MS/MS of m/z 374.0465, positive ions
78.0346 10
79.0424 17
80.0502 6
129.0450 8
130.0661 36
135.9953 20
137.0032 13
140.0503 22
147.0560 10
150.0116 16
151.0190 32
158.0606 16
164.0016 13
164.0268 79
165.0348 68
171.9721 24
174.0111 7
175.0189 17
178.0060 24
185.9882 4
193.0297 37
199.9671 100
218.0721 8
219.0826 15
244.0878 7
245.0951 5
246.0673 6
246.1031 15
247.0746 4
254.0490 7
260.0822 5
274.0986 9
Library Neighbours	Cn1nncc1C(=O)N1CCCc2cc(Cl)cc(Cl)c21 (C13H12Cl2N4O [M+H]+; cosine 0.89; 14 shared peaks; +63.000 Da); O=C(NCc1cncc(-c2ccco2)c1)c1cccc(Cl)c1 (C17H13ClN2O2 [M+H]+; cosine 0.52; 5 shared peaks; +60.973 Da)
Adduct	[M+H]+
Candidate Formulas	C12H10F3N7S2 (+0.3 ppm), C15H14Cl2FN3O3 (-1.1 ppm), C18H13Cl2N3O2 (+2.0 ppm), C10H14ClF2N5O4S (-8.3 ppm); 166 CHNOPSFCl formulas within 10 ppm
Formula	C18H13Cl2N3O2
Fragments	199.9671 C8H4Cl2NO+, 178.0060 C9H5ClNO+, 171.9721 C7H4Cl2N+, 164.0268 C9H7ClN+, 130.0661 C9H8N+
Smiles	O=C(c1cc(-c2cccnc2)on1)N1CCCc2cc(Cl)cc(Cl)c21
Name	6,8-dichloro-1-[5-(pyridin-3-yl)-1,2-oxazole-3-carbonyl]-1,2,3,4-tetrahydroquinoline
Instrument	Bruker timsTOF Pro 2
Collision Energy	60 eV
Ccs	194.6
